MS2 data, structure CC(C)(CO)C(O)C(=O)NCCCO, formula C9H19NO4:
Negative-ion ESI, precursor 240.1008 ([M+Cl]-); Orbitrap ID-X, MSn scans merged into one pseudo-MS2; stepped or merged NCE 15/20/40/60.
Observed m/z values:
| m/z | rel. int. | ion |
|---|---|---|
| 44.014 | 34 | CH2NO- |
| 55.019 | 42 | C3H3O- |
| 71.050 | 139 | C4H7O- |
| 72.045 | 75 | C3H6NO- |
| 74.061 | 105 | C3H8NO- |
| 102.056 | 86 | C4H8NO2- |
| 204.123 | 408 | C9H18NO4- |
| 240.100 | 999 |  |
